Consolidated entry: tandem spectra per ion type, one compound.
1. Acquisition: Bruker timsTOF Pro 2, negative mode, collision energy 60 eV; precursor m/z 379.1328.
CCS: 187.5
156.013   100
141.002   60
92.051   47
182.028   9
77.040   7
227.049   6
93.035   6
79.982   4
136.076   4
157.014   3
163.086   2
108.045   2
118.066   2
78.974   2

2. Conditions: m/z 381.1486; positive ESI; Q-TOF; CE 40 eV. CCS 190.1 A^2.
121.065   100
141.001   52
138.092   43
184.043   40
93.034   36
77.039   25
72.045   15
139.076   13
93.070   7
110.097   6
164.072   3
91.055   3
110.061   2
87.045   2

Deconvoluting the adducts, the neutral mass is 380.1401 from 379.1328 as [M-H]-; 380.1413 from 381.1486 as [M+H]+.
Q: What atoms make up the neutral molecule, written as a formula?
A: C18H24N2O5S
Q: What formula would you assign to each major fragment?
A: from the [M+H]+ precursor, 184.043 C8H10NO2S+, 141.001 C6H5O2S+, 138.092 C8H12NO+, 121.065 C8H9O+, 93.034 C6H5O+
Q: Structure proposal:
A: COC(=O)C1C2CCC(C2)C1NC(=O)C(C)NS(=O)(=O)c1ccccc1
Q: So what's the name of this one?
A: methyl (1RS,2SR,3RS,4SR)-3-[(2S)-2-benzenesulfonamidopropanamido]bicyclo[2.2.1]heptane-2-carboxylate
